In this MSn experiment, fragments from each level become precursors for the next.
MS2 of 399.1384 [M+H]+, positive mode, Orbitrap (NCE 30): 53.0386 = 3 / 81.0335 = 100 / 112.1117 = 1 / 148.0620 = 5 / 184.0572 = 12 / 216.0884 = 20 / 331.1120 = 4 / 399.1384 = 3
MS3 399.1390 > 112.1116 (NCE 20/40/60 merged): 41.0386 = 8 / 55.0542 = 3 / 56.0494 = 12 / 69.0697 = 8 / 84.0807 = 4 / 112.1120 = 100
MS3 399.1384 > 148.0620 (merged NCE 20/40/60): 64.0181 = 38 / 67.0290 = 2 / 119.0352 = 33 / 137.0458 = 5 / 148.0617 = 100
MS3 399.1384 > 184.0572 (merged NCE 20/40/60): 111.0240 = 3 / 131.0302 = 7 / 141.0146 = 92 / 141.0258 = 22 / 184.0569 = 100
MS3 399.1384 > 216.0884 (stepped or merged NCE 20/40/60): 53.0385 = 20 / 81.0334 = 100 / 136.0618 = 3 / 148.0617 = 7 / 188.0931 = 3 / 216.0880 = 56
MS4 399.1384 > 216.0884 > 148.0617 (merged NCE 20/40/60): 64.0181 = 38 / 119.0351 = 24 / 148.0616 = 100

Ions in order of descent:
C19H17F2N6O2+ -(C13H11F2NO2)-> C6H6N5+
C19H17F2N6O2+ -(C10H9N5O)-> C9H8F2NO+
C19H17F2N6O2+ -(C9H7F2NO)-> C10H10N5O+ -(C4H4O)-> C6H6N5+
- Elemental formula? C19H16F2N6O2
- Identify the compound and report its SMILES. c1(F)cc(F)ccc1C(=O)NCCn1ncc2c(NCc3ccco3)ncnc21
